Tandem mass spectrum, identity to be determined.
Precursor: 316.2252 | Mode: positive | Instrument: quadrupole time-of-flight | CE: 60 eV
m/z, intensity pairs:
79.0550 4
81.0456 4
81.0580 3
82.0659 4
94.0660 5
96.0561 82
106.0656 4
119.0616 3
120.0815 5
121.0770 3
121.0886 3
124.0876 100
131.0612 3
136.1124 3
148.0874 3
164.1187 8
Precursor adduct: [M+H]+
Which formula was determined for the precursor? C16H26N7+
Ion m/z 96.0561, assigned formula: C4H6N3+
The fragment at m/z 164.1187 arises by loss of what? C7H12N4
Q: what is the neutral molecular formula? C16H25N7
What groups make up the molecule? tertiary amine; aniline nitrogen; pyrrolidine
Structure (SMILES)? n1c(CN2CCCC2c2ccc(N(C)C)nn2)c(C)nn1CC
Compound: 6-{1-[(2-ethyl-5-methyl-2H-1,2,3-triazol-4-yl)methyl]pyrrolidin-2-yl}-N,N-dimethylpyridazin-3-amine
